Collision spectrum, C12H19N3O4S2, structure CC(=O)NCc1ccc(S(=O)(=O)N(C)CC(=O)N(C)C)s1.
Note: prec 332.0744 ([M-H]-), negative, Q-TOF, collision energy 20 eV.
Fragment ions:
strong (over 30%): 261.0378 [C9H13N2O3S2-],179.0483 [C5H11N2O3S-],152.0168 [C7H6NOS-]
medium (5 to 30%): 261.0326,152.0198
